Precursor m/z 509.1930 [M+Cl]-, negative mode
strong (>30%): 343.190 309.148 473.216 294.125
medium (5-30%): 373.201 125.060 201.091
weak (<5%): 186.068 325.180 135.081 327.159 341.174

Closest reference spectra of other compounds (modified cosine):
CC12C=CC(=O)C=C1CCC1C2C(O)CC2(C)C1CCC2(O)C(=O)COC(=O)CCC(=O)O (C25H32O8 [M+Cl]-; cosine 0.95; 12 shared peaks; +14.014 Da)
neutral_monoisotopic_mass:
474.2254
Formulas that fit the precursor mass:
C22H33ClF6N2 (-0.1 ppm), C28H36F2S2 (+2.0 ppm), C31H27FN4 (+3.4 ppm), C26H34O8 (-3.7 ppm), C21H40ClFO6S (+3.8 ppm); 102 CHNOPSFCl formulas within 5 ppm
What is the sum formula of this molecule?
C26H34O8
Substructure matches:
carboxylic acid; ester; ketone; alcohol; steroid-type tetracycle
Annotation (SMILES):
C(=O)(O)CCC(=O)OCC(=O)C1(O)CCC2C3CC(C)C4=CC(=O)C=CC4(C)C3C(O)CC21C
Compound:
Methylprednisolone hemisuccinate
MS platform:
Orbitrap ID-X
Energy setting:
NCE 15/20/60 merged
